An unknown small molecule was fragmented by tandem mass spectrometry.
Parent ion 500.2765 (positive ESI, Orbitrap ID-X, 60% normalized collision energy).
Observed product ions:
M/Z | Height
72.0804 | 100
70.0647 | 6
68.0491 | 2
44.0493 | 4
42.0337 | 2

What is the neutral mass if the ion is [M+H]+? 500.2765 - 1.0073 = 499.2692 Da.
Note: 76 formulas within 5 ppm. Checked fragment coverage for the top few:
C21H43Cl2N5O4 0.0 ppm, 100%
C28H41N3OS2 +0.2 ppm, 100%
C28H33N7O2 -0.7 ppm, 100%
C27H37N3O6 +2.0 ppm, 100%
C22H39Cl2N9 -2.7 ppm, 100%
Explained-intensity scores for C28H33N7O2 and C27H37N3O6 are indistinguishable; the molecular formula is C28H33N7O2 (-0.7 ppm, RDBE 16).
MS2 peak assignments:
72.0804 C4H10N+, loss of C24H24N6O2
70.0647 C4H8N+, loss of C24H26N6O2
44.0493 C2H6N+, loss of C26H28N6O2
The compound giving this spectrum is osimertinib, C28H33N7O2, SMILES C=CC(=O)Nc1cc(Nc2nccc(-c3cn(C)c4ccccc34)n2)c(OC)cc1N(C)CCN(C)C.
Molecule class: Organoheterocyclic compounds > Indoles and derivatives > N-alkylindoles
